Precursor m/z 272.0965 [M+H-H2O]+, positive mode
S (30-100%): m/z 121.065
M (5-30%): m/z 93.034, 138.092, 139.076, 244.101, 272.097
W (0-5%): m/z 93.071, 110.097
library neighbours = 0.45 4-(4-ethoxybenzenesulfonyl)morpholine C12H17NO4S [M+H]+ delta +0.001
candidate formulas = C12H19NO5S (+4.8 ppm), C14H16N3O2P (+6.1 ppm), C7H17F2N5O3S (-7.7 ppm); 33 CHNOPSFCl formulas within 10 ppm
formula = C12H19NO5S
smiles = CC(C(=O)NC1C2CCC(C2)C1C(=O)O)S(C)(=O)=O
instrument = Bruker timsTOF Pro 2
collision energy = 20 eV
ccs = 155.9
